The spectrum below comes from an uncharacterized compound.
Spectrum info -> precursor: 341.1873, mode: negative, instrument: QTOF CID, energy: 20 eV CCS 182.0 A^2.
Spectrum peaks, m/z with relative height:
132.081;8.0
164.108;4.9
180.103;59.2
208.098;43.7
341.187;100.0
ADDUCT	[M-H]-
FORMULA	C20H26N2O3
RDBE	9
GROUPS	carboxylic acid; amide; tertiary amine; benzene ring; pyrrolidine
SMILES	CC1Cc2ccccc2N1C(=O)CN1C(C(=O)O)CC2CCCCC21
